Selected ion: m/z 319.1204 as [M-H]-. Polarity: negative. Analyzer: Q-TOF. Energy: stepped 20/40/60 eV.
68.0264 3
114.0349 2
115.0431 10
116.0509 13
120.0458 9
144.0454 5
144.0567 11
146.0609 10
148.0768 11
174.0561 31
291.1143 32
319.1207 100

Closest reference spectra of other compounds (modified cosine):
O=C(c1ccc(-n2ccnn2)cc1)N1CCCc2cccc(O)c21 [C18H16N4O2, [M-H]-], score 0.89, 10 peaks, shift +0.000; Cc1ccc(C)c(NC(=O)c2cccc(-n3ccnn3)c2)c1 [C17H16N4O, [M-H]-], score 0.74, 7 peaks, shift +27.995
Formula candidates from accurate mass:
C18H16N4O2 (+1.1 ppm), C14H21FO7 (+1.7 ppm), C13H19F3N4S (-1.8 ppm), C14H25Cl2F3 (-2.7 ppm), C15H26ClO3P (-9.8 ppm); 51 CHNOPSFCl formulas within 10 ppm
Neutral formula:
C18H16N4O2
Which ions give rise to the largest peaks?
174.0561 C10H8NO2-, 144.0567 C8H6N3-, 116.0509 C8H6N-
Which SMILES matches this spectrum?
O=C(c1cccc(-n2ccnn2)c1)N1CCCc2cccc(O)c21
